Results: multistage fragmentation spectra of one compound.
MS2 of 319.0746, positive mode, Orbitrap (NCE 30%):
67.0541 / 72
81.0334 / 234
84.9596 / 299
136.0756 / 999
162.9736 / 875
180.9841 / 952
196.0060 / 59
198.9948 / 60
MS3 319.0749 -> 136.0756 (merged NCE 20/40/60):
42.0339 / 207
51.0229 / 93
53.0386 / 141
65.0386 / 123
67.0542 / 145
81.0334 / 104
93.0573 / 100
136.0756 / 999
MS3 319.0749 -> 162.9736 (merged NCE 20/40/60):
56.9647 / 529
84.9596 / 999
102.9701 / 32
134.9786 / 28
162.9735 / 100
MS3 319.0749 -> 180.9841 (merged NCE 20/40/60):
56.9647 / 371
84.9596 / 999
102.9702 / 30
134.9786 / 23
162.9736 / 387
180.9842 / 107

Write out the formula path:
C15H15N2O4S+ -(C7H5NO3S)-> C8H10NO+
State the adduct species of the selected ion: [M+H-H2O]+. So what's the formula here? C15H16N2O5S. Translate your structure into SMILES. Cc1cc(C2CCCN2S(=O)(=O)c2ccccc2C(=O)O)on1.
